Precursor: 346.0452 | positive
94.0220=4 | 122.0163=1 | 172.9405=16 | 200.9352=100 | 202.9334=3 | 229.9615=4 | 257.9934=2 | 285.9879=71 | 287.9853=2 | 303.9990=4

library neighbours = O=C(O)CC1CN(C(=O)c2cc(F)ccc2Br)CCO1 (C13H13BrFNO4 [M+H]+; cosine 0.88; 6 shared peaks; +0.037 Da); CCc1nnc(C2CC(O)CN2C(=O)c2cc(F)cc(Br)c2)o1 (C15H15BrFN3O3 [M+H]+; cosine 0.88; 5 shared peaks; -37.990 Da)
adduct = [M+H]+
formula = C14H17BrFNO3
fragments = 303.9990 C11H12BrFNO3+; 285.9879 C11H10BrFNO2+; 229.9615 C8H6BrFNO+; 200.9352 C7H3BrFO+; 172.9405 C6H3BrF+
neutral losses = C3H6 (propene) to 303.9990
smiles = N(CC(C)C(=O)OC(C)C)C(=O)c1c(F)cccc1Br
instrument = Bruker timsTOF Pro 2
collision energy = 20/40/60 eV combined
ccs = 165.6
